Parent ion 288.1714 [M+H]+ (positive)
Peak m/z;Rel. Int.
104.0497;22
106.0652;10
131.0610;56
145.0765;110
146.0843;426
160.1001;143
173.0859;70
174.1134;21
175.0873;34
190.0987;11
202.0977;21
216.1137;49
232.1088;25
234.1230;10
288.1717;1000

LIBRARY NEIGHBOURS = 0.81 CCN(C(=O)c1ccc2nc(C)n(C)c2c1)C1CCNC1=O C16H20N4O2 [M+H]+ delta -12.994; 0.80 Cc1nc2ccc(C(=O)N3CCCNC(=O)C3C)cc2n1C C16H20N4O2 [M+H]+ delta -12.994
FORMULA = C16H21N3O2
FRAGMENTS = 216.1137 C12H14N3O+; 175.0873 C10H11N2O+; 146.0843 C9H10N2+; 145.0765 C9H9N2+; 131.0610 C8H7N2+
SMILES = Cc1nc2ccc(C(=O)N3CCOCCC3C)cc2n1C
NAME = 1,2-dimethyl-6-(5-methyl-1,4-oxazepane-4-carbonyl)-1H-1,3-benzodiazole
INSTRUMENT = Bruker timsTOF Pro 2
COLLISION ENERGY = stepped 20/40/60 eV
CCS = 174.8
